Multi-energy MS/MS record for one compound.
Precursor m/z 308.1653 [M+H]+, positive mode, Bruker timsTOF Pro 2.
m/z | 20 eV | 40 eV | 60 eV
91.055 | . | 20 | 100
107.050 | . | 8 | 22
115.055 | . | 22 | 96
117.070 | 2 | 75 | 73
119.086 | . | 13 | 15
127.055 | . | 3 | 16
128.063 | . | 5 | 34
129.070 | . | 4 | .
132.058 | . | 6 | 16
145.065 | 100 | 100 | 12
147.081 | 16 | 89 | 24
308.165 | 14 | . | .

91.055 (C7H7+) becomes the base peak at high energy, while 145.065 (C10H9O+) holds that role at low energy.
Identify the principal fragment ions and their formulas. 147.081 C10H11O+, 145.065 C10H9O+, 132.058 C9H8O+, 128.063 C10H8+, 127.055 C10H7+, 119.086 C9H11+, 117.070 C9H9+, 115.055 C9H7+
What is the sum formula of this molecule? C20H21NO2
Elucidated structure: O=C(NCCc1ccc2c(c1)CCO2)c1cccc2c1CCC2
